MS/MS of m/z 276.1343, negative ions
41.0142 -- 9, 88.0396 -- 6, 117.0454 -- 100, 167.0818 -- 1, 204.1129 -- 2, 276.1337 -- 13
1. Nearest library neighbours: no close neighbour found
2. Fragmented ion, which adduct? [M-H]-
3. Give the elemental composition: C14H19N3O3
4. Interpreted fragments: 117.0454 C7H5N2-, 88.0396 C3H6NO2-
5. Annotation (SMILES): CC(O)C(=O)NC(C)(CO)Cn1cnc2ccccc21
6. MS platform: Orbitrap ID-X, MSn scans merged into one pseudo-MS2
7. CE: stepped or merged NCE 20/30/40/60
